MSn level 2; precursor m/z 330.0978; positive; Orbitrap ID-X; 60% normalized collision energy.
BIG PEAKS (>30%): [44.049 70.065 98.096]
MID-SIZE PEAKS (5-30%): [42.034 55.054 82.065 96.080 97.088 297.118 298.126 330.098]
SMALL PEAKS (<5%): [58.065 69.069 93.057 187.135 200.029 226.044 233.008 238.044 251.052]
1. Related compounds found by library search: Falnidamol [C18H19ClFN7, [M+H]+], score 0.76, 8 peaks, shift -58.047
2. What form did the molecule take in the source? [M+H]+
3. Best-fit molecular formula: C18H19NOS2
4. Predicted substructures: ketone; tertiary amine; thioether; benzene ring; piperidine; thiophene
5. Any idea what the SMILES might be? CN1CCC(c2ccc3c(c2)CSc2sccc2C3=O)CC1
